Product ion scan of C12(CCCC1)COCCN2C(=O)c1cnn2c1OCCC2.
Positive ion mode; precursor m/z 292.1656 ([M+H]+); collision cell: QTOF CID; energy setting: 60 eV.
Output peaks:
30-100%: 123.0194 [C5H3N2O2+]
5-30%: 79.0544 [C6H7+],93.9926 [C4NO2+],111.0315 [C5H5NO2+],122.0354 [C5H4N3O+],137.0349 [C6H5N2O2+],151.0506 [C7H7N2O2+],166.0616 [C7H8N3O2+]
0-5%: 81.0696 [C6H9+],94.0402 [C4H4N3+]
CCS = 167.6
